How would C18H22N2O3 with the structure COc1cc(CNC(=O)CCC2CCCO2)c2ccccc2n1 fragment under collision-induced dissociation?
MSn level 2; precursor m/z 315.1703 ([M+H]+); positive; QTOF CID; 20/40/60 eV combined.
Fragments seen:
mz = [79.055, 81.070, 85.029, 115.055, 127.076, 128.050, 130.066, 142.065, 144.080, 145.078, 160.076, 172.075, 188.094, 189.103, 315.171];
intensity = [7, 13, 20, 8, 50, 12, 21, 10, 12, 6, 17, 25, 8, 36, 100];
Ion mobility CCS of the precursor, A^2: 174.2
